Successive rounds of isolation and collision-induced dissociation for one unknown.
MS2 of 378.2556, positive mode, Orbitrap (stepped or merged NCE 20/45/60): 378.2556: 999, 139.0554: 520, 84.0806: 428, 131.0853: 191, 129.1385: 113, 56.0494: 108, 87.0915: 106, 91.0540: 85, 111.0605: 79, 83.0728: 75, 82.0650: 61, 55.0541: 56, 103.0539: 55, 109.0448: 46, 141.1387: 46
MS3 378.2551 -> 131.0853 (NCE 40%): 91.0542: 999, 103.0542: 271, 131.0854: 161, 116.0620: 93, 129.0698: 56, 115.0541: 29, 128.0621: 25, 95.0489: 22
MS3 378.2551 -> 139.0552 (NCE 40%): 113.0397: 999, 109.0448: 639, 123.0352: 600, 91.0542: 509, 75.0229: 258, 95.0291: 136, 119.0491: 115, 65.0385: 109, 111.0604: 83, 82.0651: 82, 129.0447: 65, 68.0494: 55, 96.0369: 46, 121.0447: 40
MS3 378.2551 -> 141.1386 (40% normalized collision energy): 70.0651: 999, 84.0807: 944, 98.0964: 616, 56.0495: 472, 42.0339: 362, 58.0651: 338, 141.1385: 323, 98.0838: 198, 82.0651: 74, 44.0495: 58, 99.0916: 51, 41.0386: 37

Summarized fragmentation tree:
C21H33FN3O2+ -(C13H25N3O)-> C8H8FO+
C21H33FN3O2+ -(C13H16FNO2)-> C8H17N2+
Precursor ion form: [M+H]+. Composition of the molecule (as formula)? C21H32FN3O2. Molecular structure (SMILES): CC(Oc1cccc(F)c1)C(=O)N1CCC(N2CCN(C(C)C)CC2)CC1.
